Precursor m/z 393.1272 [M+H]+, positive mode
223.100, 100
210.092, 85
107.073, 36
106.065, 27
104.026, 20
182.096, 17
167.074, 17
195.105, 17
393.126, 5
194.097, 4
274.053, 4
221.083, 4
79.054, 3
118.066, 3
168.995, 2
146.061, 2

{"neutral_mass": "392.1195", "formula": "C22H20N2O3S", "precursor_ion": "C22H21N2O3S+", "fragments": "223.100 C15H13NO+; 210.092 C14H12NO+; 107.073 C7H9N+; 106.065 C7H8N+; 104.026 C7H4O+", "smiles": "Cc1ccc(NS(=O)(=O)c2ccc(C(=O)N3CCc4ccccc43)cc2)cc1", "name": "4-(2,3-dihydro-1H-indole-1-carbonyl)-N-(4-methylphenyl)benzene-1-sulfonamide", "instrument": "Bruker timsTOF Pro 2", "collision_energy": "40 eV", "ccs": "200.0"}
